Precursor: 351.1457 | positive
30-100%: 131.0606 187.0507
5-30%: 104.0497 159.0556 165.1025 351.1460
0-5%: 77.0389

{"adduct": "[M+H]+", "candidate_formulas": "C19H18N4O3 (+1.5 ppm), C19H18F4N2 (-6.2 ppm), C16H22N4O3S (-8.1 ppm); 76 CHNOPSFCl formulas within 10 ppm", "formula": "C19H18N4O3", "smiles": "c1cc(NC(=O)Cn2c(=O)cnc3ccccc32)ccc1N(C)C(C)=O", "instrument": "Bruker timsTOF Pro 2", "collision_energy": "20/40/60 eV combined", "ccs": "193.9"}
